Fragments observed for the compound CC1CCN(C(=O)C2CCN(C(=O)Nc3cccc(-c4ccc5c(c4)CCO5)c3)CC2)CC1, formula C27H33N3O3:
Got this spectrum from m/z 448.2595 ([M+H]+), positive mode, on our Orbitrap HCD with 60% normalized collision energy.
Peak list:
mz 55.0540; rel_int 31 | mz 67.0539; rel_int 8 | mz 83.0851; rel_int 20 | mz 84.0804; rel_int 7 | mz 97.0644; rel_int 3 | mz 98.0960; rel_int 5 | mz 100.1117; rel_int 27 | mz 110.0597; rel_int 4 | mz 112.0752; rel_int 4 | mz 126.0909; rel_int 41 | mz 194.1536; rel_int 100 | mz 237.1596; rel_int 17
